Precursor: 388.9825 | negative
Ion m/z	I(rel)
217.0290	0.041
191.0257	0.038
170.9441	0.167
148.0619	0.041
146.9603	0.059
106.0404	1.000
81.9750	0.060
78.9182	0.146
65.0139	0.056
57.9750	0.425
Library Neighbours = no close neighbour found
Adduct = [M-H]-
Neutral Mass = 389.9898
Formula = C14H11BrN6OS
Fragments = 78.9182 Br-; 65.0139 C3HN2-
Rdbe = 12
Groups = benzene ring, pyrazole, aryl bromide
Smiles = Cc1cc(-c2nnc3sc(COc4ccc(Br)cc4)nn23)n[nH]1
Name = 6-[(4-bromophenoxy)methyl]-3-(3-methyl-1H-pyrazol-5-yl)[1,2,4]triazolo[3,4-b][1,3,4]thiadiazole
Instrument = Orbitrap ID-X
Collision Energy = NCE 60
